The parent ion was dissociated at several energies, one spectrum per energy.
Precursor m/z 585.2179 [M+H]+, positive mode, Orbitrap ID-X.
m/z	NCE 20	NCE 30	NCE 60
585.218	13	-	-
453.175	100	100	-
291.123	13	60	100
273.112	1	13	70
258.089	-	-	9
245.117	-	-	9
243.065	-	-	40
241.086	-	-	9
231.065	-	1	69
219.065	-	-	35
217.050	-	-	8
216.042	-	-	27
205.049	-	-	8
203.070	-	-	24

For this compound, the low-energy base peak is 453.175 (C22H29O10+) and the high-energy base peak is 291.123 (C16H19O5+).
{"fragments": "453.175 C22H29O10+, 291.123 C16H19O5+, 273.112 C16H17O4+, 243.065 C14H11O4+, 231.065 C13H11O4+, 219.065 C12H11O4+, 216.042 C12H8O4+, 203.070 C12H11O3+", "formula": "C27H36O14", "smiles": "COc1c2c(cc3oc(C)cc(=O)c13)OC(C(C)(C)OC1OC(COC3OCC(O)(CO)C3O)C(O)C(O)C1O)C2"}
